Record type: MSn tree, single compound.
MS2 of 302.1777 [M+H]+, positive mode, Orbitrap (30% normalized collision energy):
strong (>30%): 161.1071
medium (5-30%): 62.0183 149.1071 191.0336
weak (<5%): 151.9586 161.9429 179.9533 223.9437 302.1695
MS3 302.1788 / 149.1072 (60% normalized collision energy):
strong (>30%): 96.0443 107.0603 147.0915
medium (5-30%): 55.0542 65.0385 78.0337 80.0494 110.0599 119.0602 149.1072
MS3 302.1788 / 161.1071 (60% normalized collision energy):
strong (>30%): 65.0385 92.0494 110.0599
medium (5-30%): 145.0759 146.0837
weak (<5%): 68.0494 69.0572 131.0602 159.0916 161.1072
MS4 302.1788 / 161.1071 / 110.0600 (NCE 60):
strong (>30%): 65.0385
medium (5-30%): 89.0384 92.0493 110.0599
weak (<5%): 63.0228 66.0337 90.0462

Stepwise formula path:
C16H21FN5+, minus C7H8FN3 gives C9H13N2+
C16H21FN5+, minus C6H8FN3 gives C10H13N2+
Formula	C16H20FN5
Smiles	CCc1ncnc(NCc2cccnc2N2CCCC2)c1F
